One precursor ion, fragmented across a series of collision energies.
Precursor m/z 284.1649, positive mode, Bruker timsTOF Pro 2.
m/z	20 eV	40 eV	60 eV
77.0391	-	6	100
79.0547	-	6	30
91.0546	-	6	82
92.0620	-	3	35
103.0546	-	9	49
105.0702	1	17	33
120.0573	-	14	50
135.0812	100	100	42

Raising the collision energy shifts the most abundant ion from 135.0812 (C9H11O+) to 77.0391 (C6H5+).
1. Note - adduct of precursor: [M+H]+
2. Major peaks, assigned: 135.0812 C9H11O+, 120.0573 C8H8O+, 105.0702 C8H9+, 103.0546 C8H7+, 92.0620 C7H8+, 91.0546 C7H7+, 79.0547 C6H7+, 77.0391 C6H5+
3. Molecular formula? C18H21NO2
4. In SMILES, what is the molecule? COc1cc(CNC2COc3ccccc3C2)ccc1C
